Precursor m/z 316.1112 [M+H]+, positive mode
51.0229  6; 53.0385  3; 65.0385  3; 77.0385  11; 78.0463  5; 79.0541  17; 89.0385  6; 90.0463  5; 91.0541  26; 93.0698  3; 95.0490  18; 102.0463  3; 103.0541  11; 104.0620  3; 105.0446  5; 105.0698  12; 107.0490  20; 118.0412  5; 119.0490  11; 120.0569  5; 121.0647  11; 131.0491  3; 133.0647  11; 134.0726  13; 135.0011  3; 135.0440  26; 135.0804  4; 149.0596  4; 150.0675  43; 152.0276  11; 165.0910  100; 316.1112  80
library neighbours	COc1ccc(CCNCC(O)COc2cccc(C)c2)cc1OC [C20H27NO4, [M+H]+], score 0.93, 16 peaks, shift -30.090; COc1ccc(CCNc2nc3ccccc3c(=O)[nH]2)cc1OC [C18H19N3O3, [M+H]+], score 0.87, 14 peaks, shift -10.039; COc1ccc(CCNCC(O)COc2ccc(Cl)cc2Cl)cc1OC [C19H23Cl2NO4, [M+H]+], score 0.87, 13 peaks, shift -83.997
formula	C16H17N3O2S
name	N-[2-(3,4-dimethoxyphenyl)ethyl]thieno[2,3-d]pyrimidin-4-amine
smiles	COc1ccc(CCNc2ncnc3sccc23)cc1OC
instrument	Orbitrap ID-X, MSn scans merged into one pseudo-MS2
collision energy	stepped or merged NCE 20/40/45/60
